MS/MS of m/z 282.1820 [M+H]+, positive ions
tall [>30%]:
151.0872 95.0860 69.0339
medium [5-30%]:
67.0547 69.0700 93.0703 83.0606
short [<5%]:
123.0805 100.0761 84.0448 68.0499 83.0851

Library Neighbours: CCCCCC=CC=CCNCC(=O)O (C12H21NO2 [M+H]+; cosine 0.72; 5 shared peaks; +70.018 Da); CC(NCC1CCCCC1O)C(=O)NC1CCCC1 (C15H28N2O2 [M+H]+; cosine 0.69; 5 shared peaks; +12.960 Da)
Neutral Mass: 281.1739
Formula: C14H23N3O3
Precursor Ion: C14H24N3O3+
Fragments: 151.0872 C8H11N2O+, 95.0860 C7H11+, 69.0700 C5H9+, 69.0339 C4H5O+, 67.0547 C5H7+
Name: N-(2-{5-[2-(propan-2-yl)oxolan-3-yl]-1,2,4-oxadiazol-3-yl}propan-2-yl)acetamide
Smiles: CC(=O)NC(C)(C)c1noc(C2CCOC2C(C)C)n1
Instrument: Bruker timsTOF Pro 2
Collision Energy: 40 eV
Ccs: 166.5
